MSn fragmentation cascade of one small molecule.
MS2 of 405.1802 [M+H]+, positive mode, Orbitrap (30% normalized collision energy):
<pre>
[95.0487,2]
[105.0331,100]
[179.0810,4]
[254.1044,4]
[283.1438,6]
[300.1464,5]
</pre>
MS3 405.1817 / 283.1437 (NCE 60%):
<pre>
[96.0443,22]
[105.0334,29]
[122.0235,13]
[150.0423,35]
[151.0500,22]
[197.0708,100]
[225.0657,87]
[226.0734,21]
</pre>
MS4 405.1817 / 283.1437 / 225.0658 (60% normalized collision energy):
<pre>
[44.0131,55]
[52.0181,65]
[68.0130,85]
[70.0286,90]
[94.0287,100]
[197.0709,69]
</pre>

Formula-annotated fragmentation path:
C24H25N2O4+, minus C7H6O2 gives C17H19N2O2+, minus C4H10 gives C13H9N2O2+
{"formula": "C24H24N2O4", "smiles": "CCOc1cc(NC(=O)c2ccccc2)c(OCC)cc1NC(=O)c1ccccc1"}
